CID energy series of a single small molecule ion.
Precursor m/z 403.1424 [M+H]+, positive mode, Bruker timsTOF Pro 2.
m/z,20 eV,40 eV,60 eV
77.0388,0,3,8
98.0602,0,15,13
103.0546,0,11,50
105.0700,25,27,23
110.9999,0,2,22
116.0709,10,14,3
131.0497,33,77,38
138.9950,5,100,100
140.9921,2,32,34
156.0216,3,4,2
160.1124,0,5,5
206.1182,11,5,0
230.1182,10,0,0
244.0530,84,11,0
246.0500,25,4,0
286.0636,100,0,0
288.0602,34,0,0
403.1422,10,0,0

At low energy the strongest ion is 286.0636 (C16H13ClNO2+), but at high energy 138.9950 (C7H4ClO+) outgrows it.
FRAGMENTS: 286.0636 C16H13ClNO2+; 244.0530 C14H11ClNO+; 206.1182 C12H16NO2+; 138.9950 C7H4ClO+; 131.0497 C9H7O+; 116.0709 C5H10NO2+; 110.9999 C6H4Cl+; 105.0700 C8H9+
FORMULA: C21H23ClN2O4
SMILES: c1ccccc1C(CC(=O)NC(C(=O)O)C(C)C)NC(=O)c1ccccc1Cl
NAME: 2-{3-[(2-chlorophenyl)formamido]-3-phenylpropanamido}-3-methylbutanoic acid
